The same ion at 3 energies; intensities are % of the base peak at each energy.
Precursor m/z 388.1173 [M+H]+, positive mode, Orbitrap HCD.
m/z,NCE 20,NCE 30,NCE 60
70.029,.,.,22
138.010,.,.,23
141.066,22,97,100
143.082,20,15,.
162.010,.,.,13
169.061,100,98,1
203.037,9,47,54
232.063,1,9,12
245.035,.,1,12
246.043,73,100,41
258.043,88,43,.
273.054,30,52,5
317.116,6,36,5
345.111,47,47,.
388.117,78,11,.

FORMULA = C18H18ClN5O3
SMILES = n1c2cc(C)nc(-c3cccc(Cl)c3)n2c(=O)n1CC(=O)N1CCOCC1
NAME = 5-(3-CHLOROPHENYL)-7-METHYL-2-[2-(MORPHOLIN-4-YL)-2-OXOETHYL]-2H,3H-[1,2,4]TRIAZOLO[4,3-C]PYRIMIDIN-3-ONE
